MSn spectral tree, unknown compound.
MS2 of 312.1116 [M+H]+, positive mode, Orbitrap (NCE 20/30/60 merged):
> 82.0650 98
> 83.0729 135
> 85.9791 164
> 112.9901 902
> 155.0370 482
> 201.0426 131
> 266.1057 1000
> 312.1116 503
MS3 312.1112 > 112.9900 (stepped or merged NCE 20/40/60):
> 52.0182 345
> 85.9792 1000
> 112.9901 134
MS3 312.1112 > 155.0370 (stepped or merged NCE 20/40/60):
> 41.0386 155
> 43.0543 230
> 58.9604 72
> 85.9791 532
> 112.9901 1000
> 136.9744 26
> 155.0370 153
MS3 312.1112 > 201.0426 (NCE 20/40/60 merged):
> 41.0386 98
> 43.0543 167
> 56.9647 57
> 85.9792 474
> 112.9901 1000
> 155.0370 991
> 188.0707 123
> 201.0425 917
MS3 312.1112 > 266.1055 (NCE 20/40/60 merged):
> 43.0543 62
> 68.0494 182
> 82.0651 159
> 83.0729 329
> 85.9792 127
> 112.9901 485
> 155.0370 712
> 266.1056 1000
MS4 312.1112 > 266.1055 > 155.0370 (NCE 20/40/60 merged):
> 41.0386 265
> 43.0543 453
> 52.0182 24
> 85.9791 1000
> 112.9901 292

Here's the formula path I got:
C14H19ClN3O3+ -(C10H17NO3)-> C4H2ClN2+
C14H19ClN3O3+ -(C7H11NO3)-> C7H8ClN2+
C14H19ClN3O3+ -(CH2O2)-> C13H17ClN3O+ -(C6H9NO)-> C7H8ClN2+
1. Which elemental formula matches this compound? C14H18ClN3O3
2. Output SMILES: CC(C)c1ncc(Cl)c(C(=O)N2CCC(C)(C(=O)O)C2)n1
